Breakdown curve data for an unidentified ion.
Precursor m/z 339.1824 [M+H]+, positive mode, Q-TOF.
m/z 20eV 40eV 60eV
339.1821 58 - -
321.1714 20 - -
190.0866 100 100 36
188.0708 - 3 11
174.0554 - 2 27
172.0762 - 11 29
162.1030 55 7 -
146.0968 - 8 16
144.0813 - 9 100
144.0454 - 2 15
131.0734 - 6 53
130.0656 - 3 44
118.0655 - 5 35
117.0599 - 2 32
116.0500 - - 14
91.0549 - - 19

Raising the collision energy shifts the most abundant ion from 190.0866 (C11H12NO2+) to 144.0813 (C10H10N+).
Major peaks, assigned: 321.1714 C19H21N4O+; 190.0866 C11H12NO2+; 188.0708 C11H10NO2+; 174.0554 C10H8NO2+; 172.0762 C11H10NO+; 162.1030 C9H12N3+; 146.0968 C10H12N+; 144.0813 C10H10N+. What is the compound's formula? C19H22N4O2. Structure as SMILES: O=C(O)c1cccc2c1CCCN2Cc1nnc(C2CC2)n1C1CC1.
